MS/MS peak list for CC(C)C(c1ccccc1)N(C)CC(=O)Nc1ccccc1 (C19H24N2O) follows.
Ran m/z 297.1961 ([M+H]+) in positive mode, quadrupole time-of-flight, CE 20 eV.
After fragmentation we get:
91.054 46 C7H7+
94.064 10 C6H8N+
105.068 11 C8H9+
133.102 100 C10H13+
134.060 3 C8H8NO+
140.104 3
165.102 38 C9H13N2O+
233.092 3
295.183 21
CCS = 170.4
